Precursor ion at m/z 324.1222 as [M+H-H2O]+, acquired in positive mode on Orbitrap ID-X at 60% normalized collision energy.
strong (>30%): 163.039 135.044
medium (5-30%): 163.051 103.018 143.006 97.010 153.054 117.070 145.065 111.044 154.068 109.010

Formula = C19H19NO5
Smiles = COC(=O)c1ccc(C(=O)NCC2(O)CCOc3ccccc32)cc1
